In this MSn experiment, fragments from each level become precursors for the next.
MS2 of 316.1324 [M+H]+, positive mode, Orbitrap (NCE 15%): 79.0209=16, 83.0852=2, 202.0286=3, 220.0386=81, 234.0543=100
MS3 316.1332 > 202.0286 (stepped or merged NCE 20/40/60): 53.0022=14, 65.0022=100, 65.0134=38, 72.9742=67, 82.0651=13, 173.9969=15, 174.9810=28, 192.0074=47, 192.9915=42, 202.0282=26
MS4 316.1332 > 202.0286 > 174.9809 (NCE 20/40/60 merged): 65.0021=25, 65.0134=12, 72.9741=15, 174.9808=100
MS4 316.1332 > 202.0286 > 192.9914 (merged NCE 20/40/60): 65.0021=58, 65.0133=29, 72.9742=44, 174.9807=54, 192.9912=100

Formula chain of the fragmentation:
C13H22N3O4S+ -(C7H14O)-> C6H8N3O3S+
What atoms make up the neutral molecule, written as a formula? C13H21N3O4S. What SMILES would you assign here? CCN(C1CCCCC1)S(=O)(=O)c1cc(C(=O)OC)n[nH]1.
